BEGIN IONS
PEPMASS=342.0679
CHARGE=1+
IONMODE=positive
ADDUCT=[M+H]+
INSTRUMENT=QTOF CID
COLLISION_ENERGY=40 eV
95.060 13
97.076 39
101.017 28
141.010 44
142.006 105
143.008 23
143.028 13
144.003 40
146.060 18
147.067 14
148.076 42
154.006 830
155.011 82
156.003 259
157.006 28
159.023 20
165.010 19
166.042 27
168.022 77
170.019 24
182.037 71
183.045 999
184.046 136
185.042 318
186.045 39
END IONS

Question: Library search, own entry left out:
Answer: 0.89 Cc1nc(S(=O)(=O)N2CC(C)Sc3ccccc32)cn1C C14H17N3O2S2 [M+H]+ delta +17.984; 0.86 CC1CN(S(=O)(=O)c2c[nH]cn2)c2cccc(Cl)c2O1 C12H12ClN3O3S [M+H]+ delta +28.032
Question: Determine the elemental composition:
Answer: C14H16ClN3O3S
Question: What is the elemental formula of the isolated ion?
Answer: C14H17ClN3O3S+
Question: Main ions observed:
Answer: 182.037 C9H9ClNO+; 168.022 C8H7ClNO+; 154.006 C7H5ClNO+; 148.076 C9H10NO+; 142.006 C6H5ClNO+; 141.010 C7H6ClO+; 97.076 C5H9N2+
Question: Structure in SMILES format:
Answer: Cc1nc(S(=O)(=O)N2CC(C)Oc3c(Cl)cccc32)cn1C
